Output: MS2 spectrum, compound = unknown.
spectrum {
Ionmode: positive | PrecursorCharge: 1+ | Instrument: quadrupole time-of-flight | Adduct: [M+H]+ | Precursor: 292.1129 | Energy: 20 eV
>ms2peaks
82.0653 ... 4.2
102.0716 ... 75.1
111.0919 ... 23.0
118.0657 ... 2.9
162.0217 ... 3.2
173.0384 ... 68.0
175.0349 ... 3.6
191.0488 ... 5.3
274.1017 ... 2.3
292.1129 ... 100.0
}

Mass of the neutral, [M+H]+ basis: 292.1129 - 1.0073 = 291.1056 Da
Taking C11H18FN3O3S from the 37 candidates at 10 ppm (+1.1 ppm error, RDBE 4).
Working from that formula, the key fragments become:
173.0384 C6H9N2O2S+, loss of C5H10FNO
162.0217 C5H8NO3S+, loss of C6H11FN2
111.0919 C6H11N2+, loss of C5H8FNO3S
102.0716 C5H9FN+, loss of C6H10N2O3S
82.0653 C5H8N+, loss of C6H11FN2O3S
Matched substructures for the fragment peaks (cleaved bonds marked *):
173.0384 *S(=O)(=O)c1c(C)nn(C)c1C
162.0217 *C1CC(CO)N(S(*)(=O)=O)C1
111.0919 *c1c(C)nn(C)c1C
102.0716 *CC1CC(F)CN1*
What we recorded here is [(2S,4S)-4-fluoro-1-[(1,3,5-trimethyl-1H-pyrazol-4-yl)sulfonyl]pyrrolidin-2-yl]methanol, with formula C11H18FN3O3S and SMILES Cc1nn(C)c(C)c1S(=O)(=O)N1CC(F)CC1CO.
